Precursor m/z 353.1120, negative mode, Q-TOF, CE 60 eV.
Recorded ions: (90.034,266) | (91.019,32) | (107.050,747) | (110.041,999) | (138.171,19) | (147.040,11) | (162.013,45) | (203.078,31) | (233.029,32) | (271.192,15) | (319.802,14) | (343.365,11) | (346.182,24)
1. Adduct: [M-H]-
2. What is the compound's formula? C17H17F3N2O3
3. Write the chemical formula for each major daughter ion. 107.050 C7H7O-; 91.019 C6H3O-; 90.034 C6H4N-
4. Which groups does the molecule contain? amide; benzene ring; pyridine; trifluoromethyl
5. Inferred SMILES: Cc1cccc(OCCNC(=O)Cn2cc(C(F)(F)F)ccc2=O)c1
6. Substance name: N-[2-(3-methylphenoxy)ethyl]-2-[2-oxo-5-(trifluoromethyl)-1,2-dihydropyridin-1-yl]acetamide
